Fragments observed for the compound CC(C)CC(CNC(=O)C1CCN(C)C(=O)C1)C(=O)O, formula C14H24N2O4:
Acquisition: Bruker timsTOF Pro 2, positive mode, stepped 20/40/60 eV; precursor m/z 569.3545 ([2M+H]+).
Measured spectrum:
mzs = { 93.0701, 111.0812, 139.0886, 140.0714, 169.0967, 267.1707, 285.1817 };
intensities = { 5, 11, 5, 40, 3, 41, 100 };
assignment = ["C7H9+", "C7H11O+", "C7H11N2O+", "C7H10NO2+", "C8H13N2O2+", "C14H23N2O3+", "C14H25N2O4+"]
Ion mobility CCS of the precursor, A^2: 234.6
